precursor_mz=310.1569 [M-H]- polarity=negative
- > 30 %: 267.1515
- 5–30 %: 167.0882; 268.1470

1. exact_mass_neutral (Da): 311.1634
2. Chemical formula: C18H21N3O2
3. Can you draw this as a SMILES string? Cc1cccc(-c2cccc(CNC(=O)C(C)NC(N)=O)c2)c1
4. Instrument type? Bruker timsTOF Pro 2
5. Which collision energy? 20 eV
6. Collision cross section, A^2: 181.6
